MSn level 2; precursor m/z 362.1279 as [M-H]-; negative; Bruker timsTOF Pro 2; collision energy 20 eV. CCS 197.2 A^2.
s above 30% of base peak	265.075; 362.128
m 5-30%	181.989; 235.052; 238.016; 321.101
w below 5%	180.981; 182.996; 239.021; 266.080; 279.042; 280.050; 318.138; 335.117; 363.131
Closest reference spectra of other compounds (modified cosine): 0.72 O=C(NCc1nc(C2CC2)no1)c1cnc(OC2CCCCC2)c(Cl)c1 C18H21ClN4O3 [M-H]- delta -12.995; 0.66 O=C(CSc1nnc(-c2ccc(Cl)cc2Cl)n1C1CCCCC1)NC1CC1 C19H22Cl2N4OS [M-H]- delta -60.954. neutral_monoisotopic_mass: 363.1350. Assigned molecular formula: C18H22ClN3O3. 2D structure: CCc1onc(C)c1NC(=O)c1cnc(OC2CCCCC2)c(Cl)c1.
